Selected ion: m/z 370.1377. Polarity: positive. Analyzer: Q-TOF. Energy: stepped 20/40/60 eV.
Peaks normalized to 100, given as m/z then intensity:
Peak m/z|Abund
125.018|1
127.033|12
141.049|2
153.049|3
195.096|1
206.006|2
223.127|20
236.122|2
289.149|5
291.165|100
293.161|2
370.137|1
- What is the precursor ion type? [M+H]+
- Which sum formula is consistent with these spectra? C15H23N5O2S2
- Structure, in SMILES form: C1CN(c2nc(C)c(S(N)(=O)=O)s2)CCC1CCCn1ccnc1
